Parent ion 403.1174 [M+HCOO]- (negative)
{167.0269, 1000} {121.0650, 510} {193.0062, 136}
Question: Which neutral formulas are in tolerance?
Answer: C18H19ClN4O2 (-1.3 ppm), C14H14F4N6O (+7.5 ppm), C10H19F5N2O6 (+8.0 ppm), C21H23ClOS (+9.4 ppm); 98 CHNOPSFCl formulas within 10 ppm
Question: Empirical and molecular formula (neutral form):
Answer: C18H19ClN4O2
Question: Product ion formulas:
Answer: 193.0062 C10H6ClO2-, 167.0269 C9H8ClO-, 121.0650 C8H9O-
Question: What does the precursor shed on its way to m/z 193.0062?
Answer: C9H14N4O2
Question: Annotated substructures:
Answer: amide; benzene ring; aryl chloride
Question: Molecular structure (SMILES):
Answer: O=C(C1CCOc2ccc(Cl)cc21)N1CCn2c(nnc2C2CC2)C1
Question: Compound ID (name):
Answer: 7-(6-chloro-3,4-dihydro-2H-1-benzopyran-4-carbonyl)-3-cyclopropyl-5H,6H,7H,8H-[1,2,4]triazolo[4,3-a]pyrazine
Question: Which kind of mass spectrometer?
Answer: Bruker timsTOF Pro 2
Question: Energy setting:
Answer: 60 eV
Question: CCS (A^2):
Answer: 198.9
